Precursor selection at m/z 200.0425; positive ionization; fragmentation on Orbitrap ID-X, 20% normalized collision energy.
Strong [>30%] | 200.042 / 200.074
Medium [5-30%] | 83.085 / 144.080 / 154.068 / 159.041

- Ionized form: [M+Na]+
- Enter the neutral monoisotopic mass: 177.0538
- Suggest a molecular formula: C8H7N3O2
- Number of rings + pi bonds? 7
- Assigned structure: Cn1c(C(=O)O)nc2ncccc21
